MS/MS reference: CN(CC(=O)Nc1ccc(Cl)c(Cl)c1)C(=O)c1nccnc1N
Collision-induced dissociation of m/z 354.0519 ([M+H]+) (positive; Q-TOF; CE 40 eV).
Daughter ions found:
abundant (> 30 %): 94.040 [C4H4N3+]	122.035 [C5H4N3O+]	165.078 [C7H9N4O+]. less abundant (5–30 %): 67.030 [C3H3N2+]	96.056 [C4H6N3+]. low abundance (≤ 5 %): 112.051	140.046.
CCS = 183.8
